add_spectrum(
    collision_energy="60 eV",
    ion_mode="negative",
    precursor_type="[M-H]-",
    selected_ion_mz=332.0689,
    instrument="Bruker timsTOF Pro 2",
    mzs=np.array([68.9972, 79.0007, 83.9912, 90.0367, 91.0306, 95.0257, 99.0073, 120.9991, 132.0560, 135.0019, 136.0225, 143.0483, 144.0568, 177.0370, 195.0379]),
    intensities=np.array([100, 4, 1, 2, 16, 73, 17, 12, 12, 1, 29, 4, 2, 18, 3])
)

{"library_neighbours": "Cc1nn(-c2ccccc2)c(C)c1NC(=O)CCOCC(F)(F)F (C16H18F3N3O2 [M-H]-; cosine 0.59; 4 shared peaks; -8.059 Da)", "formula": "C13H14F3N3O2S", "precursor_ion": "C13H13F3N3O2S-", "smiles": "Cn1cccc1-c1csc(NC(=O)CCOCC(F)(F)F)n1", "name": "N-[4-(1-methyl-1H-pyrrol-2-yl)-1,3-thiazol-2-yl]-3-(2,2,2-trifluoroethoxy)propanamide"}
